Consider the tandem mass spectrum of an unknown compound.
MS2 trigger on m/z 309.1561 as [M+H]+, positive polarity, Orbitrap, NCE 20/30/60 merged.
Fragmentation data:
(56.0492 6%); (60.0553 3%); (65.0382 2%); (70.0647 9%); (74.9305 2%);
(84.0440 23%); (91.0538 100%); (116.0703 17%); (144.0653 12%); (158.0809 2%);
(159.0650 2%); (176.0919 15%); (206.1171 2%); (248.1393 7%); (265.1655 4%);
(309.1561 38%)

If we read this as [M+H]+, the neutral should be 309.1561 - 1.0073 = 308.1488 Da.
Q: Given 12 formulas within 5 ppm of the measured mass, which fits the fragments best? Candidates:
C14H20N4O4 +1.2 ppm, 99%
C12H22F2N4OS +1.9 ppm, 77%
C11H21FN4O5 -2.5 ppm, 49%
C15H16N8 -3.1 ppm, 58%
C17H19F3N2 -3.9 ppm, 57%
The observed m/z 116.0703 matches C5H10NO2+, which is contained in C14H20N4O4 and absent from C12H22F2N4OS.
The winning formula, C14H20N4O4, shows a +1.2 ppm deviation and RDBE 7.
So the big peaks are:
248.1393 C13H18N3O2+, loss of CH3NO2
176.0919 C7H14NO4+, loss of C7H7N3
144.0653 C6H10NO3+, loss of C8H11N3O
116.0703 C5H10NO2+, loss of C9H11N3O2
91.0538 C7H7+, loss of C7H14N4O4; benzyl/tropylium
84.0440 C4H6NO+, loss of C10H15N3O3
70.0647 C4H8N+, loss of C10H13N3O4
We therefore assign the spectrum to NC(N)=NCCCC(NC(=O)OCc1ccccc1)C(=O)O, a compound of formula C14H20N4O4.
